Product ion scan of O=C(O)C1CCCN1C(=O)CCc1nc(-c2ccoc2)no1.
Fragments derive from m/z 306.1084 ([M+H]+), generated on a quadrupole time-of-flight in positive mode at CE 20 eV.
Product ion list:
**HIGH, > 30 %** 191.0457 / 198.0765
**MID, 5–30 %** 70.0648 / 116.0710 / 163.0507 / 260.1025 / 306.1079
**LOW, ≤ 5 %** 120.0452 / 135.0553 / 170.0818
CCS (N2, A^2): 167.3
